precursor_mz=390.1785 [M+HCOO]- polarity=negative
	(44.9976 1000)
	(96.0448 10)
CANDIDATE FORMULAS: C17H23N5O3 (+0.6 ppm), C10H29ClN7O2P (-1.7 ppm), C11H24N9O2P (+3.6 ppm); 19 CHNOPSFCl formulas within 5 ppm
FORMULA: C17H23N5O3
SMILES: CCCOc1nccnc1N1CCC(NC(=O)NCc2ccco2)C1
NAME: 1-[(FURAN-2-YL)METHYL]-3-[1-(3-PROPOXYPYRAZIN-2-YL)PYRROLIDIN-3-YL]UREA
INSTRUMENT: Orbitrap ID-X
COLLISION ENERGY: NCE 60%
